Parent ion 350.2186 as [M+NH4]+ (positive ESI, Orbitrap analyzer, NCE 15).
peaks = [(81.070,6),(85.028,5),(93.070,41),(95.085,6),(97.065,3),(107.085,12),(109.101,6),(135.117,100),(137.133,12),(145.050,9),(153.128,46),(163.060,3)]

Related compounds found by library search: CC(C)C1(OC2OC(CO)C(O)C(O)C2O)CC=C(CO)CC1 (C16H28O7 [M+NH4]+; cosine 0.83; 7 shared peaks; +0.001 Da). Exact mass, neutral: 332.1835. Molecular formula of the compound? C16H28O7. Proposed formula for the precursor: C16H32NO7+. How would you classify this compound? Lipids and lipid-like molecules > Prenol lipids > Terpene glycosides. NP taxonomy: Terpenoids; Monoterpenoids; Acyclic monoterpenoids. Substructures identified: alcohol, glycoside, prenyl. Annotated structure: CC(C)=CCC(O)C(C)=CCOC1OC(CO)C(O)C(O)C1O. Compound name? Rosiridin. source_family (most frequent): Crassulaceae.
